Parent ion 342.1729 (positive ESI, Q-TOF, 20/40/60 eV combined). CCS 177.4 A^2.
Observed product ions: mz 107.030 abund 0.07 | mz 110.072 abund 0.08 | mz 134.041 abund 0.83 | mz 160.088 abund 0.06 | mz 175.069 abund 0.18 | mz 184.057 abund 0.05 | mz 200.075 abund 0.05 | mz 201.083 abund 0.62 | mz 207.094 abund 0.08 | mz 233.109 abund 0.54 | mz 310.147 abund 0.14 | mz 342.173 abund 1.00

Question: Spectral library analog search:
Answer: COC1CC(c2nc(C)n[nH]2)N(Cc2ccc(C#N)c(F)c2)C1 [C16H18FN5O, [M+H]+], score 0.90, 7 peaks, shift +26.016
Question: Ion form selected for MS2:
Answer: [M+H]+
Question: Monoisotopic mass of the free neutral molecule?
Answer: 341.1652
Question: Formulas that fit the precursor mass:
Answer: C12H28ClN5O2S (+1.2 ppm), C18H20FN5O (+1.3 ppm), C18H25F2NOS (+9.2 ppm); 37 CHNOPSFCl formulas within 10 ppm
Question: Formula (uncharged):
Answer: C18H20FN5O
Question: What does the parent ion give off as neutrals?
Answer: CH4O (methanol) to 310.147
Question: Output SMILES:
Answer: COC1CC(c2nc(C3CC3)n[nH]2)N(Cc2ccc(F)cc2C#N)C1
